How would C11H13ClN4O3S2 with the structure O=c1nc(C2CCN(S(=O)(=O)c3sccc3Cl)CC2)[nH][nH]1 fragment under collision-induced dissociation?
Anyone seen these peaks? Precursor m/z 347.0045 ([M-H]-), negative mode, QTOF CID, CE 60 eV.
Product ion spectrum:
77.9656 68 [NO2S-]; 116.9574 100 [C4H2ClS-]; 138.0664 2 [C6H8N3O-]; 165.0794 4 [C7H9N4O-]; 167.0942 4 [C7H11N4O-]; 195.9302 10 [C4H3ClNO2S2-]
CCS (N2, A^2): 170.2
